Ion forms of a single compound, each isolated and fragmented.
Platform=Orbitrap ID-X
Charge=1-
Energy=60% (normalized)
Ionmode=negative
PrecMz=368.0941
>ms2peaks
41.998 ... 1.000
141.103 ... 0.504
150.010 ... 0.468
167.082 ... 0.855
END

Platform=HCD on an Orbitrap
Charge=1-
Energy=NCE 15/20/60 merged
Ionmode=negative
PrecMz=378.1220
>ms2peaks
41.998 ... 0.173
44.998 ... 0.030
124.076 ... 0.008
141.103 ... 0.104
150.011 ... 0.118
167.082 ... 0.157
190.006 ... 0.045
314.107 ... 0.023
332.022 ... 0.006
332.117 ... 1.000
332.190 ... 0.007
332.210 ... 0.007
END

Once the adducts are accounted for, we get 333.1247 from 368.0941 as [M+Cl]-, 333.1238 from 378.1220 as [M+HCOO]-.
Formula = C17H20ClN3O2
Fragments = from the [M+HCOO]- precursor, 332.117 C17H19ClN3O2-, 167.082 C8H11N2O2-, 150.011 C8H5ClN-, 141.103 C7H13N2O-, 41.998 CNO-
Smiles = NC(=O)C1(NC(=O)Cn2ccc3ccc(Cl)cc32)CCCCC1
